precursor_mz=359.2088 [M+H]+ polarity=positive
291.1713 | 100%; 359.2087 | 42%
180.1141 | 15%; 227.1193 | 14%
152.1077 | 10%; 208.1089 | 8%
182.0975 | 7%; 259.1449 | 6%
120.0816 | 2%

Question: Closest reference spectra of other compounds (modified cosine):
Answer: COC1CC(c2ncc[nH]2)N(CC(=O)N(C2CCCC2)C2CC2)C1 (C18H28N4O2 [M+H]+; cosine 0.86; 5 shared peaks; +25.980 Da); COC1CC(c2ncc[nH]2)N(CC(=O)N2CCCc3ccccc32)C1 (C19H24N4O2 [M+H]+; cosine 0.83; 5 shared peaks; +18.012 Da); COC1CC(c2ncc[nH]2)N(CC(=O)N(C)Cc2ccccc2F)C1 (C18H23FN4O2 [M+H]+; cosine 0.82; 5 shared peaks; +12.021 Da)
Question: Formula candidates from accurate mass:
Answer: C19H26N4O3 (+2.9 ppm), C14H32FN2O5P (-4.9 ppm), C13H27N8O2P (+5.8 ppm), C14H32F2N4S2 (-5.9 ppm), C17H25F3N4O (+9.7 ppm); 44 CHNOPSFCl formulas within 10 ppm
Question: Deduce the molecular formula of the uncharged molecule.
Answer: C19H26N4O3
Question: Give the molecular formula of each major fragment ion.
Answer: 291.1713 C16H23N2O3+, 227.1193 C14H15N2O+, 208.1089 C10H14N3O2+, 180.1141 C9H14N3O+, 152.1077 C9H14NO+
Question: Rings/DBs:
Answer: 9
Question: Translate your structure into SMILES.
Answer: COCc1ccccc1CNC(=O)CN1CC(OC)CC1c1ncc[nH]1
Question: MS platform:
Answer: Bruker timsTOF Pro 2
Question: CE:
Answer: 20 eV
Question: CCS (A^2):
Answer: 188.1
